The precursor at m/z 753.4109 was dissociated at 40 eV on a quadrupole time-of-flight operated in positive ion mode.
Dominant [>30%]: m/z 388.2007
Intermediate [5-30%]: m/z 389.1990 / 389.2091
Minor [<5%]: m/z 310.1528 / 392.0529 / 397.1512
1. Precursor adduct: [2M+Na]+
2. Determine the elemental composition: C22H27N3O2
3. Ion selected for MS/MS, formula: C44H54N6NaO4+
4. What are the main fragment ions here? 388.2007 C22H27N3NaO2+
5. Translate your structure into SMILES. CCC(C)c1ccccc1N1CC(C(=O)NCc2ccc(C)nc2)CC1=O
